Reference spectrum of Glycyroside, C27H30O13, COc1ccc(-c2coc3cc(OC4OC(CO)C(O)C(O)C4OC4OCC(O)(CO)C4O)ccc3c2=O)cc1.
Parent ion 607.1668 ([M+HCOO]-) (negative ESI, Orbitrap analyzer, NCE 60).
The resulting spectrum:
strong (>30%): 252.042 [C15H8O4-] 267.065 [C16H11O4-]
weak (<5%): 223.039 [C14H7O3-] 251.034 [C15H7O4-]
